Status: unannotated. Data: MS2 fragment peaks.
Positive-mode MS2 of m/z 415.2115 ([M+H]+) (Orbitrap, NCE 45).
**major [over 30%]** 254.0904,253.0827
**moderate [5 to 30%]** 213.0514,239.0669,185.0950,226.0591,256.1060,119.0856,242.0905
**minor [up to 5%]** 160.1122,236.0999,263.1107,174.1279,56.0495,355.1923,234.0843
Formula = C23H25F3N4
Groups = tertiary amine, benzene ring, pyridine, piperidine, trifluoromethyl
Smiles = FC(F)(F)c1c(CN2CCC(c3ccccc3)CC2)ccn2c(CC3CC3)nnc12
